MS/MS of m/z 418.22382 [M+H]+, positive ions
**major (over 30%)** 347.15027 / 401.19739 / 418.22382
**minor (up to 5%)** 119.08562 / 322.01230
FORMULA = C24H27N5O2
NEUTRAL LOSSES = H3N (ammonia) to 401.19739
SMILES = COCCOc1ccc2c(c1)ncn2-c1ccc2cccc(N3CCC(N)CC3)c2n1
INSTRUMENT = Orbitrap ID-X
COLLISION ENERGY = 20% (normalized)
